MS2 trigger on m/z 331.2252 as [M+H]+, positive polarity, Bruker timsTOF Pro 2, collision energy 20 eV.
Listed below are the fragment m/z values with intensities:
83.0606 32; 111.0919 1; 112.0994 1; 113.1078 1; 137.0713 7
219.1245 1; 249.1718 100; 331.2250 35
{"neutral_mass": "330.2168", "precursor_ion": "C17H27N6O+", "fragments": "249.1718 C13H21N4O+; 137.0713 C7H9N2O+; 83.0606 C4H7N2+", "formula": "C17H26N6O", "rdbe": "8", "groups": "amide; tertiary amine; piperazine; imidazole; pyrazole", "smiles": "CCCn1cc(C(=O)N2CCN(CC)C(c3nccn3C)C2)cn1"}
